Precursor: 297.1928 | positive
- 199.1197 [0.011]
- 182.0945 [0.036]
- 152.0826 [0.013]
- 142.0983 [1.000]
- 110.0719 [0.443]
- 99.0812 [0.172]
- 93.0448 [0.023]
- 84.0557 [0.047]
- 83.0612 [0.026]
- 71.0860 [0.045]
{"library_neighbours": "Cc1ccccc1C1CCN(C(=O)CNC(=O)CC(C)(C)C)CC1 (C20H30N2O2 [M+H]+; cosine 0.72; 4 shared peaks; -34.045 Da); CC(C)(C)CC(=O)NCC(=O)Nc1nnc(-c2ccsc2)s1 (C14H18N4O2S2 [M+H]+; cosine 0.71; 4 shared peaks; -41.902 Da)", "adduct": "[M+H]+", "formula": "C14H24N4O3", "groups": "amide; methoxy; pyrazole", "smiles": "COCCn1ccc(NC(=O)CNC(=O)CC(C)(C)C)n1", "instrument": "Bruker timsTOF Pro 2", "collision_energy": "40 eV", "ccs": "174.0"}
